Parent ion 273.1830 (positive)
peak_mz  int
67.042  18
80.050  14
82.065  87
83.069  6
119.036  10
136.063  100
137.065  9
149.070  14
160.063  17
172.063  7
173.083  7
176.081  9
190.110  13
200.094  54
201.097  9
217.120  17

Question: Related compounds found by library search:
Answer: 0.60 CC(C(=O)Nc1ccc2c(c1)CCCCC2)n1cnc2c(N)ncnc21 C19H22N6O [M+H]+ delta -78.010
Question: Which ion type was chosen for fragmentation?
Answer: [M+H]+
Question: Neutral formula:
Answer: C14H20N6
Question: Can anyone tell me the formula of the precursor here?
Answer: C14H21N6+
Question: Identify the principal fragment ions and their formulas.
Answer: 217.120 C10H13N6+, 200.094 C10H10N5+, 190.110 C9H12N5+, 160.063 C7H6N5+, 149.070 C6H7N5+, 82.065 C5H8N+, 80.050 C5H6N+, 67.042 C4H5N+
Question: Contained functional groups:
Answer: primary amine; piperidine; pyrrolidine; pyrazole; pyrimidine
Question: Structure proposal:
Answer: CC(C)(C)n1ncc2c(N3CC4CC4(N)C3)ncnc21
Question: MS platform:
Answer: Bruker timsTOF Pro 2
Question: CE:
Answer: 40 eV
Question: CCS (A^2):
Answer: 166.2
